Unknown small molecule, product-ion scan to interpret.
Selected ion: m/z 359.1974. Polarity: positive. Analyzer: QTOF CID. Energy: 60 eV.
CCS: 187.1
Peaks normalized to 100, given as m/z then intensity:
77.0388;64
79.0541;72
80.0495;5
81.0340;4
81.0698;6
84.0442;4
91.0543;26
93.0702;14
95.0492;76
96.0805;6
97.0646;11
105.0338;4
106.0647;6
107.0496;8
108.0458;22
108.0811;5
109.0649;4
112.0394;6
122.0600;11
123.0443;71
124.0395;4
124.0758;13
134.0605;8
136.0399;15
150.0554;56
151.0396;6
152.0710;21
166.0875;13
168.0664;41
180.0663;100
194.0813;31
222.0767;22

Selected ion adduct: [M+H]+
Predicted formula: C20H26N2O4
Structure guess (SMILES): O=C1C2C3CCC(O3)C2C(=O)N1CCC(=O)N1CC(C2CC2)C1C1CC1
